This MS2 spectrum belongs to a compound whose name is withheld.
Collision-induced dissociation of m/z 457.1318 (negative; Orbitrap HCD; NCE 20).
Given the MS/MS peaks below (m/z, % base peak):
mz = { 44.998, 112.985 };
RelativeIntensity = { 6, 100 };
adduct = [M+Cl]-
formula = C19H26N4O5S
rdbe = 9
groups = amide; sulfone; methoxy; tertiary amine; benzene ring; pyrrolidine
smiles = CCN1CCCC1CNC(=O)c1nc(CCS(=O)(=O)c2ccc(OC)cc2)no1
name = N-[(1-ETHYLPYRROLIDIN-2-YL)METHYL]-3-[2-(4-METHOXYBENZENESULFONYL)ETHYL]-1,2,4-OXADIAZOLE-5-CARBOXAMIDE
